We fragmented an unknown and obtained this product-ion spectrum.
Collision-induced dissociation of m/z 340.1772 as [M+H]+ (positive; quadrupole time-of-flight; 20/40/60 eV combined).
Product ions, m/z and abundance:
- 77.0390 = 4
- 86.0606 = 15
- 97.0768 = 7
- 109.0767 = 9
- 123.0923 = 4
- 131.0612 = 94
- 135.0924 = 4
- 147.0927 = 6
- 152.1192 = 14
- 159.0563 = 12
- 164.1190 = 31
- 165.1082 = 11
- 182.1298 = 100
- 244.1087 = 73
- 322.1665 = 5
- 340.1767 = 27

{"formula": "C18H21N5O2", "smiles": "Cc1c(C2OCCC2NC(=O)Cc2ccc3[nH]ncc3c2)cnn1C"}
